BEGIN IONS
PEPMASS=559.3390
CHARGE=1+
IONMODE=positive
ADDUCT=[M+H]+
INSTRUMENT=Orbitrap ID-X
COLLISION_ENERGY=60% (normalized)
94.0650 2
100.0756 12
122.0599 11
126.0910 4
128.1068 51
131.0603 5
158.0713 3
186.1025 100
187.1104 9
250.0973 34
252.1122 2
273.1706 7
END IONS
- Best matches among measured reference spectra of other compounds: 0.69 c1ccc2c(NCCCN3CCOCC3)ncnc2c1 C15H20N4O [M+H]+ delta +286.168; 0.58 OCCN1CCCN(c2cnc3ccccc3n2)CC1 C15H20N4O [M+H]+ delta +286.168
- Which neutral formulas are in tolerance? C32H42N6O3 (-0.2 ppm), C26H56Cl2N4S2 (-1.1 ppm), C18H44F5N10O2P (+1.9 ppm), C30H47N4O4P (-3.2 ppm), C22H40F6N10 (-4.4 ppm); 107 CHNOPSFCl formulas within 5 ppm
- Composition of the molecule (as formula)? C32H42N6O3
- Formula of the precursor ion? C32H43N6O3+
- Which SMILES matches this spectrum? Cc1ccc(CCCO)c(NCc2ccc3nc(NCCCN4CCOCC4)n(Cc4nc(C)ccc4O)c3c2)c1
